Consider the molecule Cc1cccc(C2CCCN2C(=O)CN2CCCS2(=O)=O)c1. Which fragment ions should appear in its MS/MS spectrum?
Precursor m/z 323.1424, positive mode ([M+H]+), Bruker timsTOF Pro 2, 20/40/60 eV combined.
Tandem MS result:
peak(91.0545, 50) [C7H7+] peak(103.0545, 20) [C8H7+] peak(105.0706, 248) [C8H9+] peak(115.0554, 66) [C9H7+] peak(117.0708, 91) [C9H9+] peak(128.0626, 48) [C10H8+] peak(129.0707, 92) [C10H9+] peak(130.0784, 198) [C10H10+] peak(134.0278, 894) [C4H8NO2S+] peak(143.0863, 41) [C11H11+] peak(145.1020, 885) [C11H13+] peak(179.0492, 138) peak(191.0493, 122) peak(323.1428, 999) [C16H23N2O3S+]
CCS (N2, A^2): 174.0
